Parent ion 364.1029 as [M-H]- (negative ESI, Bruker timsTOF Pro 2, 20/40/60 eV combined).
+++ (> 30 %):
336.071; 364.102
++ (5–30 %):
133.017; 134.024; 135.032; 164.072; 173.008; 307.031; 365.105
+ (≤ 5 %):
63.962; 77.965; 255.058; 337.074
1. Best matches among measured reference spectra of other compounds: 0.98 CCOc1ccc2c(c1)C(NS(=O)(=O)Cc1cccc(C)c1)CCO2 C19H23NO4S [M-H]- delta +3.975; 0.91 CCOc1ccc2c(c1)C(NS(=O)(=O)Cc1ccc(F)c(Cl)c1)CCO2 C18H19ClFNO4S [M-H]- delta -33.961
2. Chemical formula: C18H20FNO4S
3. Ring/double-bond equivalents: 9
4. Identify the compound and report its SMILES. CCOc1ccc2c(c1)C(NS(=O)(=O)Cc1ccc(F)cc1)CCO2
5. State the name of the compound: N-(6-ethoxy-3,4-dihydro-2H-1-benzopyran-4-yl)-1-(4-fluorophenyl)methanesulfonamide
